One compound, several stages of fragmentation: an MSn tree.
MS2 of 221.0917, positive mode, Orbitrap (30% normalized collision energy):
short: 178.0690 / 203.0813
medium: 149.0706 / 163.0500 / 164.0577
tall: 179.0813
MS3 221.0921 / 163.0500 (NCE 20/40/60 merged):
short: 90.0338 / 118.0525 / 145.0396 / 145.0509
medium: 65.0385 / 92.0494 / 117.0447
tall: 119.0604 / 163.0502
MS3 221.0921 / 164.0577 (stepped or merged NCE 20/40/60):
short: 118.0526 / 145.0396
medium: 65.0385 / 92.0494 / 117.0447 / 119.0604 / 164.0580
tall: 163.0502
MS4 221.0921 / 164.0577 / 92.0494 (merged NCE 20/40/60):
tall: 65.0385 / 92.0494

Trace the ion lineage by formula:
C11H13N2O3+, minus C3H6O gives C8H7N2O2+
C11H13N2O3+, minus C3H5O gives C8H8N2O2+, minus C2H2NO2 gives C6H6N+
{"adduct": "[M+H]+", "formula": "C11H12N2O3", "smiles": "CN1CCC(=O)Nc2cc(C(=O)O)ccc21", "name": "1-methyl-4-oxo-2,3,4,5-tetrahydro-1H-1,5-benzodiazepine-7-carboxylic acid"}
